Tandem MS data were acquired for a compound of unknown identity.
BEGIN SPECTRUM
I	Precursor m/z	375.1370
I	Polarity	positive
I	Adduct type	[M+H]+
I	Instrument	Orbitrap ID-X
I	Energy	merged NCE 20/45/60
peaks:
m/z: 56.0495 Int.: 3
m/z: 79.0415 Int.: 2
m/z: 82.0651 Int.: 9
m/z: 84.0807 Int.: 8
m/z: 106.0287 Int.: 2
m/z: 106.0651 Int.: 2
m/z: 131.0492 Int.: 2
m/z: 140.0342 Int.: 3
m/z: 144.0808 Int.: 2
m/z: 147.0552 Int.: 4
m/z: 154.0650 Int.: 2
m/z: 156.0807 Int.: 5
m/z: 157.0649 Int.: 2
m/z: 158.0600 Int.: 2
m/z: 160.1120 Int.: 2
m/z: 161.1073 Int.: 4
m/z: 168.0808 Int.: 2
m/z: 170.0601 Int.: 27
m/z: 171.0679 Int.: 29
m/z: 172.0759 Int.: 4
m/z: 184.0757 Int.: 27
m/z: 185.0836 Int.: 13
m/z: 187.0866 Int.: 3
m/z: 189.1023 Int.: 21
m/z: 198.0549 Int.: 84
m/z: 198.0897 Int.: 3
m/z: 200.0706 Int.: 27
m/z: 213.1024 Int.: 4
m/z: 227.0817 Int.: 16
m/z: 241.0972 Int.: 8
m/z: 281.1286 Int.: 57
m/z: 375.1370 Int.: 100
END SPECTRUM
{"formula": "C19H22N2O4S", "smiles": "CCS(=O)(=O)C1CCN(C(=O)c2cnccc2Oc2ccccc2)CC1"}
